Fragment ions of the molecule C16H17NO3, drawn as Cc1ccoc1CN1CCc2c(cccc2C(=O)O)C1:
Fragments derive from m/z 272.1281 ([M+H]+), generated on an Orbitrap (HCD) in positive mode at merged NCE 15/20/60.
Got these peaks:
41.0385(2) C3H5+,65.0384(7) C5H5+,67.0540(12) C5H7+,95.0489(100) C6H7O+,176.0706(2) C10H10NO2+,178.0862(4) C10H12NO2+,272.1285(5) C16H18NO3+
